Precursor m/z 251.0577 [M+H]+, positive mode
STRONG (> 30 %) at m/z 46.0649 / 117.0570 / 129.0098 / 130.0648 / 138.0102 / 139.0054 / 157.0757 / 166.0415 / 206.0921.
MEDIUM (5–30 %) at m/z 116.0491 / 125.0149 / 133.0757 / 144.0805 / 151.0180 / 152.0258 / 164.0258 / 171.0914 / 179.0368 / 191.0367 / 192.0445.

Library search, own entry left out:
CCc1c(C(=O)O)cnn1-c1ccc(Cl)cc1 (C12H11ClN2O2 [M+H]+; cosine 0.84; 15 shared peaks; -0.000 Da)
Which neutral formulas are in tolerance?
C9H15Cl2F3 (+0.5 ppm), C10H7FN4O3 (+0.8 ppm), C11H11N2O3P (-1.2 ppm), C12H11ClN2O2 (-1.9 ppm); 13 CHNOPSFCl formulas within 5 ppm
Candidate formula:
C12H11ClN2O2
For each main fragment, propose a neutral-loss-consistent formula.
191.0367 C10H8ClN2+; 179.0368 C9H8ClN2+; 157.0757 C10H9N2+
Characteristic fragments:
125.0149 = chlorobenzyl
Which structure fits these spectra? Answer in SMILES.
CCc1c(C(=O)O)cnn1-c1ccccc1Cl
So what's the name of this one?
1-(2-chlorophenyl)-5-ethyl-1H-pyrazole-4-carboxylic acid
MS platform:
Orbitrap ID-X
Which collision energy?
NCE 60
